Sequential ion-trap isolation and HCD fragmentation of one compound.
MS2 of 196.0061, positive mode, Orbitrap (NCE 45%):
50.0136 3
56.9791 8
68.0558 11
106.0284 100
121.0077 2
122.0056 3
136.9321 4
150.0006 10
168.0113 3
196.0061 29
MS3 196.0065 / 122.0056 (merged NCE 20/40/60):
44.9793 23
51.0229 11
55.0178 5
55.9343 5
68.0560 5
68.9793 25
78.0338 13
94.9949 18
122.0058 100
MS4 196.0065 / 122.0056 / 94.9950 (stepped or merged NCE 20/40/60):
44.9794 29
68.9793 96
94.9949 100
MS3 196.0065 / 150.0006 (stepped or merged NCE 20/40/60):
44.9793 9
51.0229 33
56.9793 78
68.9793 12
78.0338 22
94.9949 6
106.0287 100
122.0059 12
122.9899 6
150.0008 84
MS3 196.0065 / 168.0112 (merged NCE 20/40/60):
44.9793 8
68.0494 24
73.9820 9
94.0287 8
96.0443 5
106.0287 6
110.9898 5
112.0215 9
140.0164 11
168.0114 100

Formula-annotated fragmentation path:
C8H6NO3S+, minus C2H2O3 gives C6H4NS+, minus CHN gives C5H3S+
C8H6NO3S+, minus CH2O2 gives C7H4NOS+
C8H6NO3S+, minus CO gives C7H6NO2S+
1. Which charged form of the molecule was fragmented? [M+H]+
2. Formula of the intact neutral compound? C8H5NO3S
3. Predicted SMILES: O=C(O)c1csc(-c2ccco2)n1
